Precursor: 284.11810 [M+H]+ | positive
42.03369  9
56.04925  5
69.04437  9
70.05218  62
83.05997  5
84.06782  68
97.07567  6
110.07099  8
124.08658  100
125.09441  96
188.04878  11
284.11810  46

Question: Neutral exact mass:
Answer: 283.1103
Question: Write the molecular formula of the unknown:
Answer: C11H17N5O2S
Question: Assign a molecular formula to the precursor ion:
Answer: C11H18N5O2S+
Question: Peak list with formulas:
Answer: 188.04878 C6H10N3O2S+; 125.09441 C6H11N3+; 124.08658 C6H10N3+
Question: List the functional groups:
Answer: sulfonamide, pyrazole
Question: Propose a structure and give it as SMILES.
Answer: CCc1nn(C)cc1NS(=O)(=O)c1c(C)cnn1C
Question: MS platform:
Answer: Orbitrap ID-X
Question: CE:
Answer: NCE 30%
